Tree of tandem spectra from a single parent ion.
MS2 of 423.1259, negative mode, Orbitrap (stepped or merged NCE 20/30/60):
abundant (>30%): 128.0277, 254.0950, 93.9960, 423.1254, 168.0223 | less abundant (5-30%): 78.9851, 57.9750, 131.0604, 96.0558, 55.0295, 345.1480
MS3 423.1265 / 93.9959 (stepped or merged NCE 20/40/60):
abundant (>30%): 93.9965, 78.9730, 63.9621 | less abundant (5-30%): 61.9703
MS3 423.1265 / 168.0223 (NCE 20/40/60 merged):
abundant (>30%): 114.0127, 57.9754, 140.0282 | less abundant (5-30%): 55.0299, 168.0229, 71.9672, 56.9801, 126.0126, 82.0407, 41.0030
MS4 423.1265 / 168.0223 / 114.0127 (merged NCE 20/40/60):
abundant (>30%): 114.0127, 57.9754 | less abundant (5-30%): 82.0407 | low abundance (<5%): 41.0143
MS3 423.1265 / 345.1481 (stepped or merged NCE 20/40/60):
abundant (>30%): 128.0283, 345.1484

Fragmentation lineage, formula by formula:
C17H23N6O3S2-, minus C16H19N5OS gives CH4NO2S-
C17H23N6O3S2-, minus CH2O2S gives C16H21N6OS-
1. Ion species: [M-H]-
2. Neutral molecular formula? C17H24N6O3S2
3. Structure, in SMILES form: Cc1nnc(SCC(=O)Nc2ccccc2N2CCN(S(C)(=O)=O)CC2)n1C
